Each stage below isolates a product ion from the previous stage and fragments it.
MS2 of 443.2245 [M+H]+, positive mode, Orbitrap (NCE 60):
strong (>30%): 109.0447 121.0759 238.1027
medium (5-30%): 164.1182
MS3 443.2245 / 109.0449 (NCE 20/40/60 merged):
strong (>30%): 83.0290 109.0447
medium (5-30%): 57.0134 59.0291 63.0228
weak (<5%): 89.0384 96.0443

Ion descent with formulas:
C27H28FN4O+, minus C20H22N4O gives C7H6F+
{"formula": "C27H27FN4O", "smiles": "O=C(CCc1cn(Cc2ccccc2F)c2ccccc12)N1CCN(c2ccccn2)CC1", "name": "3-{1-[(2-FLUOROPHENYL)METHYL]-1H-INDOL-3-YL}-1-[4-(PYRIDIN-2-YL)PIPERAZIN-1-YL]PROPAN-1-ONE"}
